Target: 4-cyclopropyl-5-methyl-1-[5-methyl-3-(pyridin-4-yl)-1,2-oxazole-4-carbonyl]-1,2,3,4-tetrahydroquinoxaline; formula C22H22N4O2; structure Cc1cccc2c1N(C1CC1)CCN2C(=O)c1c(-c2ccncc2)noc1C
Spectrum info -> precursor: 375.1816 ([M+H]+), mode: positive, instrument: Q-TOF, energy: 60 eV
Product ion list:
- 78.0353 | 0.10,
- 79.0426 | 0.19,
- 80.0502 | 0.09,
- 105.0469 | 0.15,
- 130.0660 | 0.08,
- 132.0743 | 0.11,
- 145.0404 | 1.00,
- 145.0775 | 0.17,
- 146.0857 | 0.13,
- 147.0924 | 0.15,
- 159.0560 | 0.10,
- 159.0927 | 0.40,
- 173.1082 | 0.39,
- 187.1235 | 0.09
Collision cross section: 193.6
